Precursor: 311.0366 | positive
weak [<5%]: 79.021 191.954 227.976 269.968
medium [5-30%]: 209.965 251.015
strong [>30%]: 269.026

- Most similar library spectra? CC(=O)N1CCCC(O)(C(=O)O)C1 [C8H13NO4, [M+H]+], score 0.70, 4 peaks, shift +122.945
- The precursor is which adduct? [M+H]+
- What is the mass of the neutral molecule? 310.0291
- Neutral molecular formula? C12H11ClN4O2S
- Annotation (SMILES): CSc1nc(=O)c(-c2cc(Cl)ccc2NC(C)=O)n[nH]1
- Instrument: Orbitrap ID-X
- Energy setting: NCE 20%
